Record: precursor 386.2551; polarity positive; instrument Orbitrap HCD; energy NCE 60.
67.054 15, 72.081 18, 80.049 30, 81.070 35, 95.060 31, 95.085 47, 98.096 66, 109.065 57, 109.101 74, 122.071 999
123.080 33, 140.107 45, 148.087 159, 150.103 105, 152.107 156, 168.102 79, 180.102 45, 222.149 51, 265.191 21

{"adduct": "[M+H]+", "candidate_formulas": "C21H31N5O2 (+0.1 ppm), C13H33ClFN9O (-0.6 ppm), C18H35ClF3N3 (+1.7 ppm); 16 CHNOPSFCl formulas within 5 ppm", "formula": "C21H31N5O2", "fragments": "168.102 C9H14NO2+; 152.107 C9H14NO+; 150.103 C8H12N3+; 148.087 C8H10N3+; 122.071 C6H8N3+; 109.101 C8H13+; 109.065 C7H9O+; 98.096 C6H12N+", "smiles": "C1(=O)CC2(CCCC2)CC(=O)N1CCCCN1CCN(c2ncccn2)CC1", "name": "buspirone"}
